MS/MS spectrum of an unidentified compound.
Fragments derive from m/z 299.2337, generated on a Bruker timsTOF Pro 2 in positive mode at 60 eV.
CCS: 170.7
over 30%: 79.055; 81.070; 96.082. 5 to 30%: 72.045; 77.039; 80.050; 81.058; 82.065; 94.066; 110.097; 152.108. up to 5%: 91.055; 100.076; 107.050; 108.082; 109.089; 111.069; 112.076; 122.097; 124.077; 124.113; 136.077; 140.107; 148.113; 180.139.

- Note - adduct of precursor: [M+H]+
- Anyone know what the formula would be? C16H30N2O3
- Which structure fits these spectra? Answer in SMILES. C1CC(COC)(CN2CCCC(O)(CC(=O)N(C)C)C2)C1
